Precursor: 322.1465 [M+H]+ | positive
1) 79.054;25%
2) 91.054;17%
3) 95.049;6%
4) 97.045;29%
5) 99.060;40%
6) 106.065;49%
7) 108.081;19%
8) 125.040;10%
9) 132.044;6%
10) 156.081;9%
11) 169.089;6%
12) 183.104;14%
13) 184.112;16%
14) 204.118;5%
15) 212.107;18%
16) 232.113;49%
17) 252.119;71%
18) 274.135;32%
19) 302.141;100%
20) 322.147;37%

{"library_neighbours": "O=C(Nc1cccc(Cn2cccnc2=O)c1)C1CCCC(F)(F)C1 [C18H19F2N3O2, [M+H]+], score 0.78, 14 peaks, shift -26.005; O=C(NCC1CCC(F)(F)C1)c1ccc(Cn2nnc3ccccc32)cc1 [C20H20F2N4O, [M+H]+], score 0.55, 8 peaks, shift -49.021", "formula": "C15H17F2N5O", "fragments": "302.141 C15H17FN5O+; 252.119 C14H16F2NO+; 232.113 C14H15FNO+; 106.065 C7H8N+; 99.060 C6H8F+", "neutral_losses": "FH (hydrogen fluoride) to 302.141", "groups": "amide, benzene ring", "smiles": "O=C(Nc1cccc(Cc2nn[nH]n2)c1)C1CCCC(F)(F)C1", "instrument": "Orbitrap ID-X", "collision_energy": "stepped or merged NCE 15/20/60"}
